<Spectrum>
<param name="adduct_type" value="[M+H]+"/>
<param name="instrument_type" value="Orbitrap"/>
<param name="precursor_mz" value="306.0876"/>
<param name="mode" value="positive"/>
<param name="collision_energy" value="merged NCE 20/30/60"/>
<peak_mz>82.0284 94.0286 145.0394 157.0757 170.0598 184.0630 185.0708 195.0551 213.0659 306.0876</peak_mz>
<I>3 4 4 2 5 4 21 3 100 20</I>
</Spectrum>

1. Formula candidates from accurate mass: C17H11N3O3 (+0.9 ppm), C15H13F2N3S (+1.6 ppm), C9H21ClNO6P (+2.7 ppm), C14H15ClF3NO (+2.9 ppm), C14H18ClF2NS (-4.4 ppm); 26 CHNOPSFCl formulas within 5 ppm
2. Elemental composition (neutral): C17H11N3O3
3. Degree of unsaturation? 14
4. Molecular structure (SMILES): O=c1c2ccccc2nc(-c2ccco2)n1N=Cc1ccco1
5. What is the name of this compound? 2-(2-furyl)-3-[(2-furylmethylene)amino]-4(3H)-quinazolinone
